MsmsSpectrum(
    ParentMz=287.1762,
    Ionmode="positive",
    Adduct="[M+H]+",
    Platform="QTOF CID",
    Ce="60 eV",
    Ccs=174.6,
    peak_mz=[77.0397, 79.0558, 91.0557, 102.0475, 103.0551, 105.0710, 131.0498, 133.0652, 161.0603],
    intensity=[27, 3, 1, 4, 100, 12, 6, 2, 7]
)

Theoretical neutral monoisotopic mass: 286.1681
Which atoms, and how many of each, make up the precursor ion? C17H23N2O2+
Key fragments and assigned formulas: 161.0603 C10H9O2+, 131.0498 C9H7O+, 105.0710 C8H9+, 103.0551 C8H7+, 77.0397 C6H5+
Deduce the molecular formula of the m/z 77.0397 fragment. C6H5+
What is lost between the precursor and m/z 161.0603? C7H14N2
What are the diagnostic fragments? 77.0397 = phenyl
Formula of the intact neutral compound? C17H22N2O2
Unsaturation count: 8
Structural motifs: amide; primary amine; benzene ring
Structure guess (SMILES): NC1CC(NC(=O)c2cccc3c2CCOC3)C12CCC2
